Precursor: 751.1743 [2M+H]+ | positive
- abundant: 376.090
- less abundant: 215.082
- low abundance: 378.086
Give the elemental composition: C16H17N5O2S2
Total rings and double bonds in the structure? 11
MS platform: Bruker timsTOF Pro 2
Energy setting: 40 eV
CCS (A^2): 281.8
